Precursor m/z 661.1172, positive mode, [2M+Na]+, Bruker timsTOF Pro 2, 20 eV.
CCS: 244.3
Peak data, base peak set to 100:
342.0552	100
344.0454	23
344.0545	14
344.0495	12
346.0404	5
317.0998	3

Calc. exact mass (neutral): 319.0645
Formula: C13H18ClNO4S
Best-matching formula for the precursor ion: C26H36Cl2N2NaO8S2+
